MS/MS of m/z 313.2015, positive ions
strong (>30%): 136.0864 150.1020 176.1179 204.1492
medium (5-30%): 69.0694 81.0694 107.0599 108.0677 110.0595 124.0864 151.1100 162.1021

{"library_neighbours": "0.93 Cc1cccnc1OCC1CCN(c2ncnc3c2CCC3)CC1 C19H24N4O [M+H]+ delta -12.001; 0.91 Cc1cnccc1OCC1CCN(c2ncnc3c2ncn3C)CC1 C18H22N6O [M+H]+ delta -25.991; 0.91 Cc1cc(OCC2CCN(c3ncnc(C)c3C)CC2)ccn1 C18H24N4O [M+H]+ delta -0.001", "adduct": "[M+H]+", "formula": "C18H24N4O", "fragments": "204.1492 C12H18N3+; 150.1020 C8H12N3+; 136.0864 C7H10N3+", "groups": "pyridine, piperidine, pyrimidine", "smiles": "Cc1cc(N2CCC(COc3ccncc3C)CC2)nc(C)n1", "instrument": "Orbitrap ID-X", "collision_energy": "60% (normalized)"}
